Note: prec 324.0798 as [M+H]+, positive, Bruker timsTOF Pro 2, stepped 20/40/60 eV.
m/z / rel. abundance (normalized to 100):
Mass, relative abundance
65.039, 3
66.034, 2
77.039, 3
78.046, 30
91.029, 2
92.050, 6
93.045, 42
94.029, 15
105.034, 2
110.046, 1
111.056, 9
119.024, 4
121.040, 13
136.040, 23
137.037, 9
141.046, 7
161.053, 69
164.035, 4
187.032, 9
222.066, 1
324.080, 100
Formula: C14H11F2N3O4
Smiles: O=C(Cc1ccccc1[N+](=O)[O-])Nc1ncccc1OC(F)F
